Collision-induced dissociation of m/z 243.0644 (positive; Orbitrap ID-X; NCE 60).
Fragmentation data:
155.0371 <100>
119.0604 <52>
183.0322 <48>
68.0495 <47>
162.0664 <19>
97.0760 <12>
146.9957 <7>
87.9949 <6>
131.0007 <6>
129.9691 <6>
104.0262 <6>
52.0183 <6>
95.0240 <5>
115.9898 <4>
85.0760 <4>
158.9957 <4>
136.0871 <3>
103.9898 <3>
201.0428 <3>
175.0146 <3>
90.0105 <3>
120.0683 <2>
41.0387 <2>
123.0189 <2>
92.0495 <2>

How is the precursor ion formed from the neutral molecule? [M+H]+. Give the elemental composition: C9H11ClN4O2. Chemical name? Tipiracil. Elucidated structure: N=C1CCCN1Cc1nc(O)nc(O)c1Cl.
